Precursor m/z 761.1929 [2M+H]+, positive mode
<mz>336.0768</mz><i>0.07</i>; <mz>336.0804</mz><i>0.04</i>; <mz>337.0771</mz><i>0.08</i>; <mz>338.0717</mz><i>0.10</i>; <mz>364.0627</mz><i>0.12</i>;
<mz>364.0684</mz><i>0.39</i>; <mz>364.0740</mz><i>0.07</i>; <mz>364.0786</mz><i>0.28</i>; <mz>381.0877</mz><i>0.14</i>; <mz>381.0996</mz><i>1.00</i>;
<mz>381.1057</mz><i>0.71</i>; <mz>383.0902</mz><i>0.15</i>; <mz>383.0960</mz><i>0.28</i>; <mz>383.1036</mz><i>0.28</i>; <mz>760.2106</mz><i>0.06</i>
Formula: C21H17ClN2O3
Smiles: NC(=O)C1Cc2ccccc2N1C(=O)COc1ccc(Cl)c2ccccc12
Name: (2S)-1-{2-[(4-chloronaphthalen-1-yl)oxy]acetyl}-2,3-dihydro-1H-indole-2-carboxamide
Instrument: Bruker timsTOF Pro 2
Collision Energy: 20 eV
Ccs: 253.3
